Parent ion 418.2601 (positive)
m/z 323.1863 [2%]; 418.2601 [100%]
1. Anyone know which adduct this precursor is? [M+H]+
2. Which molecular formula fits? C25H31N5O
3. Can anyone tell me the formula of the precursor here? C25H32N5O+
4. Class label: Organoheterocyclic compounds / Piperidines
5. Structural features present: amide, benzene ring, pyridine, piperidine
6. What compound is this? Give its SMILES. O=C(CCc1ccccc1)N1CCCC2(C1)Nc1cccnc1N=C2NC1CCCC1
7. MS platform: Orbitrap ID-X
8. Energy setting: NCE 20%
